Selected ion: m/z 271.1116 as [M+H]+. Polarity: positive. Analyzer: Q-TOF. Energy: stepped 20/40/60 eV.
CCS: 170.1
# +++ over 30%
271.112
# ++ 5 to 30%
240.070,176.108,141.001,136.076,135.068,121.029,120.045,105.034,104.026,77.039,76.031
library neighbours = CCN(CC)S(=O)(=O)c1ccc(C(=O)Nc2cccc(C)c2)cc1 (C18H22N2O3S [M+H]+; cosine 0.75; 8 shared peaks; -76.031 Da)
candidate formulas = C12H18N2O3S (+1.9 ppm), C9H19FN2O4S (-2.3 ppm), C9H17ClF2N4O (-5.8 ppm); 27 CHNOPSFCl formulas within 10 ppm
formula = C12H18N2O3S
fragments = 240.070 C11H14NO3S+, 105.034 C7H5O+, 77.039 C6H5+
diagnostic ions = 105.034 = benzoyl, 77.039 = phenyl
smiles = CNC(=O)c1ccc(S(=O)(=O)NCC(C)C)cc1
